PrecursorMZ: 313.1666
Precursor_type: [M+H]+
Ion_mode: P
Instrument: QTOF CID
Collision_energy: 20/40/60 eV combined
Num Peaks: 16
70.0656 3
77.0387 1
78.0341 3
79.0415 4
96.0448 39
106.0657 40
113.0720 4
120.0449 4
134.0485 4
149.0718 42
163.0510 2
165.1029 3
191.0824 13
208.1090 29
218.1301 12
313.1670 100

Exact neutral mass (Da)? 312.1586
Molecular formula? C17H20N4O2
What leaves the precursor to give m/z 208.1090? C7H7N
Proposed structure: CC(NC(=O)N1CCC(Oc2cccnc2)C1)c1cccnc1
